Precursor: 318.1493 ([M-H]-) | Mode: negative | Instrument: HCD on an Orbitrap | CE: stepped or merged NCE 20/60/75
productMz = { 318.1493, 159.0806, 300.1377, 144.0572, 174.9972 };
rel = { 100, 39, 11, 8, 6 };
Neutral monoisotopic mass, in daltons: 319.1572
Provide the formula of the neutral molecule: C21H21NO2
Which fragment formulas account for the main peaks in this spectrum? 300.1377 C21H18NO-
SMILES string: Cc1cc(C)c(-c2c(O)c3cccc4c3n(c2=O)CCC4)c(C)c1
